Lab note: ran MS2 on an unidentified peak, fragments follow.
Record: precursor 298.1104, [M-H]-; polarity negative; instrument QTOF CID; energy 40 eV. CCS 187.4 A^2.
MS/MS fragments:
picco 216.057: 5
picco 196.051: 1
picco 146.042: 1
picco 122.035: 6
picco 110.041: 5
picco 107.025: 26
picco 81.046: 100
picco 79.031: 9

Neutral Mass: 299.1182
Precursor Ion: C15H13FN5O-
Formula: C15H14FN5O
Rdbe: 11
Name: N-[1-(3-fluorophenyl)-5-methyl-1H-pyrazol-3-yl]-2-(1H-pyrazol-5-yl)acetamide
Smiles: Cc1cc(NC(=O)Cc2ccn[nH]2)nn1-c1cccc(F)c1
